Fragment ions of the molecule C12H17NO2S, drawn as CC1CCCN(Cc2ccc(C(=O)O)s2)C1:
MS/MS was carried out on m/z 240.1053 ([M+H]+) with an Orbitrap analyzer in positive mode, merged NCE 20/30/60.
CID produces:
**intense (over 30%)** 113.006 [C5H5OS+],141.000 [C6H5O2S+],240.106 [C12H18NO2S+]
**moderate (5 to 30%)** 53.039 [C4H5+],85.011 [C4H5S+],97.011 [C5H5S+],98.096 [C6H12N+]
**faint (up to 5%)** 171.048
